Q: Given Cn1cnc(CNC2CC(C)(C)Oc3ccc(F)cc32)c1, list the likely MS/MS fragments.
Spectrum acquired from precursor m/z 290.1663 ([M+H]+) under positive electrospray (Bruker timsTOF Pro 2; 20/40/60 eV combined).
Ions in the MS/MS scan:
# dominant [over 30%]
179.0873 [C11H12FO+], 95.0608 [C5H7N2+]
# intermediate [5 to 30%]
109.0452 [C7H6F+], 125.0401 [C7H6FO+], 112.0873 [C5H10N3+], 151.0559 [C9H8FO+], 137.0403 [C8H6FO+], 123.0609 [C8H8F+]
# minor [up to 5%]
103.0546 [C8H7+], 77.0392, 97.0450 [C6H6F+], 164.0637, 149.0401 [C9H6FO+], 151.0923 [C10H12F+], 139.0562 [C8H8FO+]
Collision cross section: 165.3
